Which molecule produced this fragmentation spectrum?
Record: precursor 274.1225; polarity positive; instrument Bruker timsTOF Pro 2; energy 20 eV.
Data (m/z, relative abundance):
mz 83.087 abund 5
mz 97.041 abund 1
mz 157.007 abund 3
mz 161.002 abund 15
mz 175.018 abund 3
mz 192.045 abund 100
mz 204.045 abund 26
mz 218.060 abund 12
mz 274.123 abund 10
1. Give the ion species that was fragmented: [M+H]+
2. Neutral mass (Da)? 273.1147
3. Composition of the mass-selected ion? C11H20N3O3S+
4. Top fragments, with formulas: 218.060 C7H12N3O3S+; 204.045 C6H10N3O3S+; 192.045 C5H10N3O3S+; 175.018 C5H7N2O3S+; 161.002 C4H5N2O3S+; 83.087 C6H11+
5. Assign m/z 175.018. C5H7N2O3S+
6. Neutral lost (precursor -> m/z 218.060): C4H8
7. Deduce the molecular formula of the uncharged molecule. C11H19N3O3S
8. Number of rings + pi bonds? 4
9. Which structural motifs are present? aniline nitrogen, sulfonamide
10. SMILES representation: CN(C(C)C1(C)CC1)S(=O)(=O)c1c(N)noc1C
